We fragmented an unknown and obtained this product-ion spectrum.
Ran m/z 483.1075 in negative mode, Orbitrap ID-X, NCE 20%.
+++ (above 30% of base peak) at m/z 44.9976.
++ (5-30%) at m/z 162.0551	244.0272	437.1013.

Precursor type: [M+HCOO]-. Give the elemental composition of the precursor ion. C23H20ClN4O6-. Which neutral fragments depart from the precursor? CH2O2 (formic acid from the adduct) to 437.1013. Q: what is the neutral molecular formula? C22H19ClN4O4. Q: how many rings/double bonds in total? 15. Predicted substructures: amide, methoxy, aniline nitrogen, benzene ring, pyridine, aryl chloride. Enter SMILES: COc1cc(CNc2ccc(Cl)c(-c3nc4ncccc4o3)c2)ccc1OCC(N)=O.
